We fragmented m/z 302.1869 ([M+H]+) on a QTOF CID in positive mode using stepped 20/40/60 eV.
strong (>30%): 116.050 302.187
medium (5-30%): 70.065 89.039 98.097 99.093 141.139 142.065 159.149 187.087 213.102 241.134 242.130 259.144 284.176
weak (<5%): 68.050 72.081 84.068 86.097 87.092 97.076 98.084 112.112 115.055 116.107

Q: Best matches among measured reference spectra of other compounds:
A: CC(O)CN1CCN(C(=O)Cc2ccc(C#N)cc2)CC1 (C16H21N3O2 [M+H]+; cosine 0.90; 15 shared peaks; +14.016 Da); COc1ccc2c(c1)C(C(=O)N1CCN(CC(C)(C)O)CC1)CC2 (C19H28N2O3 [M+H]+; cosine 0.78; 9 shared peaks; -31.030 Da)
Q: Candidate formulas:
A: C9H25ClFN7O (+1.0 ppm), C12H26F3N3S (-1.1 ppm), C14H24FN3O3 (-1.8 ppm), C17H23N3O2 (+2.0 ppm), C12H23F4N3O (+6.3 ppm); 14 CHNOPSFCl formulas within 10 ppm
Q: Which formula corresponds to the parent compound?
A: C17H23N3O2
Q: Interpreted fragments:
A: 284.176 C17H22N3O+; 213.102 C13H13N2O+; 141.139 C8H17N2+; 116.050 C8H6N+; 89.039 C7H5+
Q: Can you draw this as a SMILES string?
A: CCC(O)CN1CCN(C(=O)Cc2ccc(C#N)cc2)CC1
Q: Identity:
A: 4-{2-[4-(2-hydroxybutyl)piperazin-1-yl]-2-oxoethyl}benzonitrile
